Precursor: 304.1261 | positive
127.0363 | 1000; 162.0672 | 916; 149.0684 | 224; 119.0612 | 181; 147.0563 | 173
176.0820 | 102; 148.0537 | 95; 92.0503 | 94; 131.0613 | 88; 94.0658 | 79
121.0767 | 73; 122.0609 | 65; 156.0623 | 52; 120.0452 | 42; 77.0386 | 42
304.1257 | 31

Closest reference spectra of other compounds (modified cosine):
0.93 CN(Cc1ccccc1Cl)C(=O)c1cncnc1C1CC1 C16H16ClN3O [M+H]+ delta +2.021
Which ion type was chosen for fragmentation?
[M+H]+
What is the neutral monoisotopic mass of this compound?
303.1183
Candidate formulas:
C16H15F2N3O (+1.7 ppm), C8H22FN5O2S2 (-3.5 ppm), C15H20ClF2NO (-4.4 ppm), C13H22ClN3OS (+5.3 ppm), C9H20F2N3O4P (+9.5 ppm); 33 CHNOPSFCl formulas within 10 ppm
State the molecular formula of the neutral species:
C16H15F2N3O
Substructure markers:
77.0386 = phenyl
Please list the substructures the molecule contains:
amide; benzene ring; pyrimidine; aryl fluoride
Molecular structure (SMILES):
N(C)(Cc1ccc(F)c(F)c1)C(=O)c1cncnc1C1CC1
So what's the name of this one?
4-cyclopropyl-N-[(3,4-difluorophenyl)methyl]-N-methylpyrimidine-5-carboxamide
MS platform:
Bruker timsTOF Pro 2
Which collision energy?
40 eV
CCS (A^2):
170.2
